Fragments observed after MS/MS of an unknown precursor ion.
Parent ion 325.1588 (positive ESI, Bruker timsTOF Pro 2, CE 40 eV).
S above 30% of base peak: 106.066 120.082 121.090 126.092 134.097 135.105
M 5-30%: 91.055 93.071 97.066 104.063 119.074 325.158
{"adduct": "[M+H]+", "formula": "C16H24N2O3S", "groups": "aniline nitrogen, sulfonamide, benzene ring, pyrrolidine", "smiles": "Cc1ccc(S(=O)(=O)N2CCC3(CCOC3)C2)cc1N(C)C"}
